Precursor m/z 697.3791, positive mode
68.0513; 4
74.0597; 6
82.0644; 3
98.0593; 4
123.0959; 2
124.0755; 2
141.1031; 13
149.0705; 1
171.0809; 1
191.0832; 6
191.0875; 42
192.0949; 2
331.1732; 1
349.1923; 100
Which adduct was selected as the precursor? [2M+H]+
Formula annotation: C19H25FN2O3
Assigned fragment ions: 349.1923 C19H26FN2O3+; 141.1031 C7H13N2O+; 98.0593 C5H8NO+; 74.0597 C3H8NO+; 68.0513 C4H6N+
Translate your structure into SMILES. CNC(=O)CC1CN(C(=O)c2ccc(F)c(CC=C(C)C)c2)CC1O
Which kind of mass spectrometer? Bruker timsTOF Pro 2
CE: 20/40/60 eV combined
Collision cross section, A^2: 270.7
